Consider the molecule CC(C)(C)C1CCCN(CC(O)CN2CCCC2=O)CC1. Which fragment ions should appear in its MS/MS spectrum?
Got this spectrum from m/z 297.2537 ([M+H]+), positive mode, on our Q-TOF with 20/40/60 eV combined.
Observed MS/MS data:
297.2538 <100> 142.0867 <50> 98.0601 <38> 194.1910 <24> 70.0652 <8> 122.0604 <7> 124.0758 <4> 84.0807 <4> 86.0598 <3> 69.0334 <3>
96.0806 <2>
